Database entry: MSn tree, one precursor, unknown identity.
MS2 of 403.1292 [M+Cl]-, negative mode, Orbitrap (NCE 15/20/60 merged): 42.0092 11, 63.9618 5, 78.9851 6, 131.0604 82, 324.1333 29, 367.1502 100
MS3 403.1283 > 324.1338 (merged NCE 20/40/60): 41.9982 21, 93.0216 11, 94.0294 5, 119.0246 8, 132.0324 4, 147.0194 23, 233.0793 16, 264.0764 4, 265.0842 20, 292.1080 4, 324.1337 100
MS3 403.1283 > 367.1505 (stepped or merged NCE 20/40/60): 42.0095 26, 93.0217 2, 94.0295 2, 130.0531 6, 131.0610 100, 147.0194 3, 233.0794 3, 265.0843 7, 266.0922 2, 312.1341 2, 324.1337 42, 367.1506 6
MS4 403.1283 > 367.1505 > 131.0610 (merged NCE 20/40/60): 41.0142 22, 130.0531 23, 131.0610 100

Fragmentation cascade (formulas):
C18H20ClN6O3- -(ClH)-> C18H19N6O3- -(C10H12N4O3)-> C8H7N2-
Question: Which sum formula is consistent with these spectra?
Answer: C18H20N6O3
Question: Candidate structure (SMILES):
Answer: COCCOc1cc(C(=O)NCc2nnnn2-c2ccc(C)cc2)ccn1
